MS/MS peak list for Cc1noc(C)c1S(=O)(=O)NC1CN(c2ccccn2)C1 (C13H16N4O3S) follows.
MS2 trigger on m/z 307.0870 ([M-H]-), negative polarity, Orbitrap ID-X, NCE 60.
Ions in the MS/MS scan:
```text
m=63.962;h=100 <O2S->
m=93.045;h=71 <C5H5N2->
m=64.970;h=56 <HO2S->
m=105.996;h=28 <C2H4NO2S->
m=96.045;h=25 <C5H6NO->
m=201.033;h=15 <C7H9N2O3S->
m=95.061;h=12 <C5H7N2->
m=107.061;h=7 <C6H7N2->
```
